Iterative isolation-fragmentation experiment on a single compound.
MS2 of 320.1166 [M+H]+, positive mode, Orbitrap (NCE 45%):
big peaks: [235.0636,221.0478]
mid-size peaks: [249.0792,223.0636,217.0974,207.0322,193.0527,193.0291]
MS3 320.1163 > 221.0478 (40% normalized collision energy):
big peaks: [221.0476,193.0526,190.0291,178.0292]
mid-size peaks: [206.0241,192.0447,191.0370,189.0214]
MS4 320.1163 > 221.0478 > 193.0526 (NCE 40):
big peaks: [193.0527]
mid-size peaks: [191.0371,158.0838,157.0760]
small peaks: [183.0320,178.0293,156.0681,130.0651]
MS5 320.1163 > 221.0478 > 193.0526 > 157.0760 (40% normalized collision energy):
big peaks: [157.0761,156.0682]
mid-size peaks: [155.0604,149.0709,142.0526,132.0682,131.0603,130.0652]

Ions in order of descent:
C16H19ClN3O2+ -(C5H9NO)-> C11H10ClN2O+ -(CO)-> C10H10ClN2+ -(ClH)-> C10H9N2+
Which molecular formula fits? C16H18ClN3O2
Report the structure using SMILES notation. COc1ccc2ncc(Cl)c(N(C)CC(=O)NC3CC3)c2c1
